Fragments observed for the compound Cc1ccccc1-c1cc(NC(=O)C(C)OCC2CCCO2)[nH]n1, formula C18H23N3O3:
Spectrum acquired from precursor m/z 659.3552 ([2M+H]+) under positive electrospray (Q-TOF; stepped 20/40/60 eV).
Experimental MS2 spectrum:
85.066[59], 174.101[150], 200.118[88], 228.113[49], 330.181[999]
CCS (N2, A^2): 272.5
